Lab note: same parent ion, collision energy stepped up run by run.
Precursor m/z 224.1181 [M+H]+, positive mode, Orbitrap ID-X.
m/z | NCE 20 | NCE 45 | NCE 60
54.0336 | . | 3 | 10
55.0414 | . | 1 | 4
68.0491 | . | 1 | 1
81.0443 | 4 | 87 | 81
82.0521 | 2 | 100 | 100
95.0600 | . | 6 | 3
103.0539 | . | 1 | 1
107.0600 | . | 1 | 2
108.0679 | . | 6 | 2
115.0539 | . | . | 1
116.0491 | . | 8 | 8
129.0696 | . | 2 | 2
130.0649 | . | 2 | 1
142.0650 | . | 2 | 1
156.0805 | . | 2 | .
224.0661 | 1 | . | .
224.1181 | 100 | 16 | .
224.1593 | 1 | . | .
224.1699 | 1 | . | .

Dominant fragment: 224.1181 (C14H14N3+) at low energy, 82.0521 (C4H6N2+) at high energy.
Which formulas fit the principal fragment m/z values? 82.0521 C4H6N2+, 81.0443 C4H5N2+. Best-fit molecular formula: C14H13N3. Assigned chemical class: Organoheterocyclic compounds > Imidazopyridines. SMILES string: N#Cc1ccc(C2CCCc3cncn32)cc1. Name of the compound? Fadrozole.
